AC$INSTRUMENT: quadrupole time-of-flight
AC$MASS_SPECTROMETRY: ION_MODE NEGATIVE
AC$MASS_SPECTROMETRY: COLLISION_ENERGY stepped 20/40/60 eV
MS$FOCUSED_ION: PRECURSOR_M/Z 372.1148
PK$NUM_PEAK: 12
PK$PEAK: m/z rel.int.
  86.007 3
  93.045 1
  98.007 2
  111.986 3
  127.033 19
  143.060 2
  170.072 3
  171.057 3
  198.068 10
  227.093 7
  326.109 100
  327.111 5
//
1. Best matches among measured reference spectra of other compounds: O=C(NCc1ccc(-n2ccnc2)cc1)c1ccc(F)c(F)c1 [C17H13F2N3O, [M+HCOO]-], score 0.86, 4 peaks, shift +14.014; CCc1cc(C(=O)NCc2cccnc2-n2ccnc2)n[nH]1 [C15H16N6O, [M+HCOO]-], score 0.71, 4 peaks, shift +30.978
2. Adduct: [M+HCOO]-
3. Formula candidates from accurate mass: C13H15F6N3 (-1.3 ppm), C12H20ClF2N3O3 (+1.4 ppm), C16H17N5OS (+3.7 ppm); 50 CHNOPSFCl formulas within 10 ppm
4. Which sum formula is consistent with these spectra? C16H17N5OS
5. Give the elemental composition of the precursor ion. C17H18N5O3S-
6. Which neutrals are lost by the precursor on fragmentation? CH2O2 (formic acid from the adduct) to 326.109
7. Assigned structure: Cc1ncc(CNC(=O)NCc2cccc(-n3cccn3)c2)s1
8. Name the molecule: 3-[(2-methyl-1,3-thiazol-5-yl)methyl]-1-{[3-(1H-pyrazol-1-yl)phenyl]methyl}urea
